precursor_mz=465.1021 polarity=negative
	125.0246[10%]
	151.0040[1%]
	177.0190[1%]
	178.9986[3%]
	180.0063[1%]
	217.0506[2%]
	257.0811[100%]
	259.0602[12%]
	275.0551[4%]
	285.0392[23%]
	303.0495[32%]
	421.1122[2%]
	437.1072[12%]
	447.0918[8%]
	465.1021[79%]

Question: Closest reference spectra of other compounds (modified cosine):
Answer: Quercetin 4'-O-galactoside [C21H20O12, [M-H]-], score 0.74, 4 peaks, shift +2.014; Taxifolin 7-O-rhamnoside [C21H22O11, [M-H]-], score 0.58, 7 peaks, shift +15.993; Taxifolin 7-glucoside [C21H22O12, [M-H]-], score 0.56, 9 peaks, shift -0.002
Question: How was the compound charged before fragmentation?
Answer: [M-H]-
Question: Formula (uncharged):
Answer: C21H22O12
Question: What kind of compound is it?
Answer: Phenylpropanoids and polyketides > Flavonoids > Flavonoid glycosides
Question: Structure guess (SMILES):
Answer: O=C1c2c(O)cc(O)cc2OC(c2ccc(O)c(OC3OC(CO)C(O)C(O)C3O)c2)C1O
Question: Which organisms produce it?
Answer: Pinus sylvestris, Picea abies, among others
Question: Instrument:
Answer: Orbitrap ID-X
Question: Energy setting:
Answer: NCE 20%
